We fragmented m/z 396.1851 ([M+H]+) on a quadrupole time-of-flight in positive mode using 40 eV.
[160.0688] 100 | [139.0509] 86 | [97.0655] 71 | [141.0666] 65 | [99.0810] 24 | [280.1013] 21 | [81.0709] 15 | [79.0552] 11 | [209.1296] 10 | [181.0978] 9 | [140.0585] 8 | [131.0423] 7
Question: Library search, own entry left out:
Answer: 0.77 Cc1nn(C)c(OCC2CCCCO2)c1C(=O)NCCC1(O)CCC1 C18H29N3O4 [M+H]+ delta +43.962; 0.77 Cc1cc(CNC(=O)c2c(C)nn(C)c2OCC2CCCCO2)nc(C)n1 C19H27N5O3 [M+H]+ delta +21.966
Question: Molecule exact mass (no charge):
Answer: 395.1769
Question: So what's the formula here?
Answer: C18H23F2N5O3
Question: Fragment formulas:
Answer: 280.1013 C12H12F2N5O+, 160.0688 C6H8F2N3+, 131.0423 C5H5F2N2+, 99.0810 C6H11O+, 97.0655 C6H9O+, 81.0709 C6H9+
Question: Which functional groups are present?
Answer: amide; pyrazole; pyrimidine
Question: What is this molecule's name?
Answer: N-{[4-(difluoromethyl)pyrimidin-2-yl]methyl}-1,3-dimethyl-5-[(oxan-2-yl)methoxy]-1H-pyrazole-4-carboxamide
Question: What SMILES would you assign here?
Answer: c1(OCC2CCCCO2)c(C(=O)NCc2nccc(C(F)F)n2)c(C)nn1C
